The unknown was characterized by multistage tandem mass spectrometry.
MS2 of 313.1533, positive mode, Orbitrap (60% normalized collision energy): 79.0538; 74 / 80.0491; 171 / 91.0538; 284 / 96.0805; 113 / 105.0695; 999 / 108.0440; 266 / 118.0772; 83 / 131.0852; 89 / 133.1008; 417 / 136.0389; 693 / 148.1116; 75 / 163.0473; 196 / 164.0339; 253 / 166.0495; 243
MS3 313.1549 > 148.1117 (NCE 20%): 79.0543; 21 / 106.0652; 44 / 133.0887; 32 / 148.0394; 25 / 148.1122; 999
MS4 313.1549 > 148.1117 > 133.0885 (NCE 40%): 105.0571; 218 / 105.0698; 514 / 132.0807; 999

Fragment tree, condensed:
C18H21N2O3+ -(C8H7NO3)-> C10H14N+ -(CH3)-> C9H11N+
{"adduct": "[M+H]+", "formula": "C18H20N2O3", "smiles": "Cc1ncc(C(=O)O)cc1C(=O)NCc1ccc(C(C)C)cc1"}
